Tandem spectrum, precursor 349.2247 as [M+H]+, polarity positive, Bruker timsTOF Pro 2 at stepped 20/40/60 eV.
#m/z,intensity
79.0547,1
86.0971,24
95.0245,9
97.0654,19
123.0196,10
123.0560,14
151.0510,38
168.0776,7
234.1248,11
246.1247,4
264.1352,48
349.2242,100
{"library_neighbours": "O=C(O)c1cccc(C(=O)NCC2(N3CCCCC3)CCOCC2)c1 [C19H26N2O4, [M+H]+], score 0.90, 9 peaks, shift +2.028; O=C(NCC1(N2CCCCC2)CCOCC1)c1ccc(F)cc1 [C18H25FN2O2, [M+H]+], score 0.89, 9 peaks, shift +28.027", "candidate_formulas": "C17H33ClN2O3 (-1.6 ppm), C18H28N4O3 (+3.7 ppm), C12H29N8O2P (+6.6 ppm), C13H28F4N4O2 (+7.4 ppm); 20 CHNOPSFCl formulas within 10 ppm", "formula": "C18H28N4O3", "smiles": "CCOc1cnc(C(=O)NCC2(N3CCCCC3)CCOCC2)cn1"}
